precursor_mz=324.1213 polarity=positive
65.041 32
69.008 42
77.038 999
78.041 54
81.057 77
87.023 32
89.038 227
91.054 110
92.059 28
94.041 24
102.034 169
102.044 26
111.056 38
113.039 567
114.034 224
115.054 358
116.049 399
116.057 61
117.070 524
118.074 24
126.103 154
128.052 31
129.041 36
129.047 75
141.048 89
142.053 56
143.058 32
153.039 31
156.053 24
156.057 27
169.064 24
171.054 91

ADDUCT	[M+H]+
CANDIDATE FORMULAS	C14H17F4NO3 (-1.3 ppm), C15H13N7O2 (+2.9 ppm), C7H17F4N7OS (-3.5 ppm), C11H19ClFN5O3 (-6.3 ppm), C15H15F6N (+9.8 ppm); 56 CHNOPSFCl formulas within 10 ppm
FORMULA	C15H13N7O2
DIAGNOSTIC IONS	77.038 = phenyl
GROUPS	benzene ring; pyrazole
SMILES	CCc1noc(Cn2nnc3c(cnn3-c3ccccc3)c2=O)n1
INSTRUMENT	Bruker timsTOF Pro 2
COLLISION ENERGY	60 eV
CCS	175.6
